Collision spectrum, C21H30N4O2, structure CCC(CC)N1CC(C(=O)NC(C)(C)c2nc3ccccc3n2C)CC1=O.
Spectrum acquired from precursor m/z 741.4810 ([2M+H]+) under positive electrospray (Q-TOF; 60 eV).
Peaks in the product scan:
    129.0663; 3 "C5H9N2O2+"
    133.0765; 23 "C8H9N2+"
    173.1077; 100 "C11H13N2+"
    174.1183; 4
    301.1663; 3 "C16H21N4O2+"
    371.2460; 47 "C21H31N4O2+"
